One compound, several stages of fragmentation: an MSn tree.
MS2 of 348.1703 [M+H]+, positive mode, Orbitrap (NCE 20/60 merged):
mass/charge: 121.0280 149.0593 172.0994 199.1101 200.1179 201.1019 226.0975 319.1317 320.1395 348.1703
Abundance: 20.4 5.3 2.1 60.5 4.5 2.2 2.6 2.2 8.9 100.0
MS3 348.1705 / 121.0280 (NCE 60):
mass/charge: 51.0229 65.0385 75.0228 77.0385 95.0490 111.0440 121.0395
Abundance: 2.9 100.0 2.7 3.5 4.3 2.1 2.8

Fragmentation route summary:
C21H22N3O2+, minus C14H17N3 gives C7H5O2+
Question: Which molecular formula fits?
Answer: C21H21N3O2
Question: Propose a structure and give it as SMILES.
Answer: CCOc1ccc(C(=O)Nc2cccc(-c3cnc4n3CCC4)c2)cc1
